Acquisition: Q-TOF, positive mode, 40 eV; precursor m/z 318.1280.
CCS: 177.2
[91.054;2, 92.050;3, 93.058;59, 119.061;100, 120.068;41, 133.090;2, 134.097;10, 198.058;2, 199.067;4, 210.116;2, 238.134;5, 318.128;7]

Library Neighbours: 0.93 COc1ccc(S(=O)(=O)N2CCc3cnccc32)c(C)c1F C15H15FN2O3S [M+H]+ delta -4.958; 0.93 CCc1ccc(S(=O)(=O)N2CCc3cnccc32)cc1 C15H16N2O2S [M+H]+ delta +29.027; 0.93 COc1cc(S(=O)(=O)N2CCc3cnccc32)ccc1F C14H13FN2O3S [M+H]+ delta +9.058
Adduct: [M+H]+
Neutral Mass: 317.1198
Candidate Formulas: C24H15N (+0.9 ppm), C14H24NO3PS (-2.3 ppm), C21H16FNO (-2.7 ppm), C16H19N3O2S (+2.9 ppm), C13H23ClF3NS (+4.9 ppm); 50 CHNOPSFCl formulas within 10 ppm
Formula: C16H19N3O2S
Fragments: 199.067 C9H13NO2S+, 134.097 C9H12N+, 120.068 C7H8N2+, 119.061 C7H7N2+, 93.058 C6H7N+
Groups: aniline nitrogen, sulfonamide, benzene ring, pyridine
Smiles: Cc1ccc(S(=O)(=O)N2CCc3cnccc32)cc1N(C)C
